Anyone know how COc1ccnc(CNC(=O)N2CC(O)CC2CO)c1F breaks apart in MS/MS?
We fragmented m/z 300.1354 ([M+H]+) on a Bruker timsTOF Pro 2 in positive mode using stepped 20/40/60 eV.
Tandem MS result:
78.0342 5 C5H4N+
82.0659 3 C5H8N+
100.0759 7 C5H10NO+
106.0292 8 C6H4NO+
110.0397 4 C6H5FN+
112.0566 3 C6H7FN+
118.0867 46 C5H12NO2+
140.0510 91 C7H7FNO+
157.0772 3 C7H10FN2O+
183.0572 100 C8H8FN2O2+
300.1356 9 C13H19FN3O4+
Collision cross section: 167.0
